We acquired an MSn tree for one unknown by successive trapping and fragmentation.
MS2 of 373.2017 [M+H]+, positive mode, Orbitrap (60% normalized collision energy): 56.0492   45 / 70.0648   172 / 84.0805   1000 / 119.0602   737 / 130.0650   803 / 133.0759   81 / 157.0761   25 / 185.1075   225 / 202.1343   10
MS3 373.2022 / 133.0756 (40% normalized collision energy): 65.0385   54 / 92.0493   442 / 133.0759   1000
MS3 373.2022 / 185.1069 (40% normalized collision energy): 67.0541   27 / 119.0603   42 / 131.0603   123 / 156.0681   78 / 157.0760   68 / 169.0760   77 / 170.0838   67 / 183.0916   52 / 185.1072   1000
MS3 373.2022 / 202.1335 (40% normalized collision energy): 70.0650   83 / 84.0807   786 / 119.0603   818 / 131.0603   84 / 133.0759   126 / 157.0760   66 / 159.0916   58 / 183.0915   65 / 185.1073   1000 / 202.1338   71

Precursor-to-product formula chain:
C23H25N4O+, minus C15H16N2O gives C8H9N2+
C23H25N4O+, minus C11H12N2O gives C12H13N2+
C23H25N4O+, minus C11H9NO gives C12H16N3+
Q: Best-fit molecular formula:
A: C23H24N4O
Q: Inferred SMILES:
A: O=C(CCn1ccc2ccccc21)N1CCCCC1c1nc2ccccc2[nH]1
